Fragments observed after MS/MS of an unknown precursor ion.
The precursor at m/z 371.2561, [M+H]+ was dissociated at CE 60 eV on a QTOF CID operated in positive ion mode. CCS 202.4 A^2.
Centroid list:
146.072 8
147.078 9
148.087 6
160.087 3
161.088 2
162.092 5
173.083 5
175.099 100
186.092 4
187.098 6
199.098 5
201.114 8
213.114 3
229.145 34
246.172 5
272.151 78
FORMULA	C20H30N6O
SMILES	Cc1nn(C)c2nccc(N3CCC(NC(=O)NC4CCCCC4)CC3)c12
